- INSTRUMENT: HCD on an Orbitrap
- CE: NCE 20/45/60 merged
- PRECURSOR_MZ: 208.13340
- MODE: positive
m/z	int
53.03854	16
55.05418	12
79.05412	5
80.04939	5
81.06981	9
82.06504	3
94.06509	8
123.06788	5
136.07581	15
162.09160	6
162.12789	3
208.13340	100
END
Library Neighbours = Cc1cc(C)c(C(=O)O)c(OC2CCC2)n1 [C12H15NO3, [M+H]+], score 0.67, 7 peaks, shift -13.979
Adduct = [M+H]+
Neutral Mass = 207.1259
Candidate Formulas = C12H17NO2 (+0.9 ppm), C5H17N7S (-2.4 ppm), C9H18FNO3 (-4.6 ppm)
Formula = C12H17NO2
Class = Hydropyridines
Name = Ciclopirox
Smiles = Cc1cc(C2CCCCC2)n(O)c(=O)c1
